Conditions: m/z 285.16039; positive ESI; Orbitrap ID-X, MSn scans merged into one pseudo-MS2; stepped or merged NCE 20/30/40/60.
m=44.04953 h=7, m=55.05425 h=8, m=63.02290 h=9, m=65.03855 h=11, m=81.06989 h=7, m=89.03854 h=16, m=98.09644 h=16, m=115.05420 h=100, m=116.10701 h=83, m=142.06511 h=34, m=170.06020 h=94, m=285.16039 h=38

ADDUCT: [M+H]+
CANDIDATE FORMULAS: C11H26Cl2N4 (-1.2 ppm), C17H20N2O2 (+2.2 ppm), C15H25O3P (-3.6 ppm), C14H24ClF3 (+4.4 ppm), C9H24N4O4S (+4.5 ppm); 13 CHNOPSFCl formulas within 5 ppm
FORMULA: C17H20N2O2
FRAGMENTS: 170.06020 C11H8NO+, 142.06511 C10H8N+, 116.10701 C6H14NO+, 98.09644 C6H12N+, 81.06989 C6H9+, 65.03855 C5H5+, 63.02290 C5H3+, 55.05425 C4H7+
GROUPS: amide; alcohol; benzene ring; pyridine; piperidine
SMILES: Cc1c(C(=O)N2CCCCC2CO)cnc2ccccc12
